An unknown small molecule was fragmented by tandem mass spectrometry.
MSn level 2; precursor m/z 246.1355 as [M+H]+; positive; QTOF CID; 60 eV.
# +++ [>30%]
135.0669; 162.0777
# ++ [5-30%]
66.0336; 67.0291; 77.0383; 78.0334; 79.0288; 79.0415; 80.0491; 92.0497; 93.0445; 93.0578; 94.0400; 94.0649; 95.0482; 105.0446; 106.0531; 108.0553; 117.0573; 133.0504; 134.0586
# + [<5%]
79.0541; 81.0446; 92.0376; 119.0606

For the [M+H]+ case the neutral comes to 246.1355 - 1.0073 = 245.1282 Da.
Mass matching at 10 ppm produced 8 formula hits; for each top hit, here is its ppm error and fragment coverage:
C12H15N5O +2.3 ppm, 100%
C9H16FN5O2 -2.4 ppm, 48%
C10H20N3O2P -4.4 ppm, 88%
C11H20ClN3O -5.2 ppm, 63%
C11H19NO5 +7.8 ppm, 45%
With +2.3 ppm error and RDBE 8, C12H15N5O fits the fragments better than the alternatives.
Which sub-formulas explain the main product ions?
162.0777 C7H8N5+, loss of C5H8O
135.0669 C6H7N4+, loss of C6H9NO
95.0482 C6H7O+, loss of C6H9N5
94.0649 C6H8N+, loss of C6H8N4O
79.0415 C5H5N+, loss of C7H11N4O
77.0383 C6H5+, loss of C6H11N5O
66.0336 C4H4N+, loss of C8H12N4O
Substructures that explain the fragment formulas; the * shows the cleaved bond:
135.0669 *c1ccc2nc(C)nn2n1
95.0482 *CC(O)C1(C*)CC1
94.0649 *C1CN(*)CC12CC2
Match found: C12H15N5O / Cc1nc2ccc(N3CC(O)C4(CC4)C3)nn2n1
